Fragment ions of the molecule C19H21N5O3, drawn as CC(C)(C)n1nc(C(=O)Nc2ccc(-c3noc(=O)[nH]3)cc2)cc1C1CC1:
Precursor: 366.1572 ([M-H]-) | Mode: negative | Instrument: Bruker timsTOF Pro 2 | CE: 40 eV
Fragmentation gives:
- 176.0468/100
- 267.0889/60
- 266.1045/36
- 310.0941/32
- 132.0568/32
- 158.0366/31
- 323.1500/27
- 366.1564/21
- 223.0988/20
- 107.0615/16
- 157.0409/11
- 147.0928/6
- 159.0200/5
- 163.1246/4
- 131.0484/4
- 156.0565/4
Collision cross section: 209.0
